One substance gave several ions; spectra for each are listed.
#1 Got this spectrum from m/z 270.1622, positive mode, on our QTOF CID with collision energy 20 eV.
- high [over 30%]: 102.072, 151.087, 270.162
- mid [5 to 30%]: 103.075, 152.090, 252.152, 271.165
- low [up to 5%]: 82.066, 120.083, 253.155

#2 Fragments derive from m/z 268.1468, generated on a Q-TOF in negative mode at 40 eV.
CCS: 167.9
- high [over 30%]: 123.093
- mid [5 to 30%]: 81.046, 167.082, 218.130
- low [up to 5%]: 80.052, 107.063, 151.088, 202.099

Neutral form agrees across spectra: 269.1549 from 270.1622 as [M+H]+; 269.1541 from 268.1468 as [M-H]-.
{"formula": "C13H20FN3O2", "fragments": "from the [M+H]+ precursor, 252.152 C13H19FN3O+, 120.083 C5H11FNO+, 102.072 C5H9FN+", "smiles": "CC(C)(C)c1cc(C(=O)N2CC(F)CC2CO)[nH]n1", "name": "[(2S,4S)-1-(3-tert-butyl-1H-pyrazole-5-carbonyl)-4-fluoropyrrolidin-2-yl]methanol"}
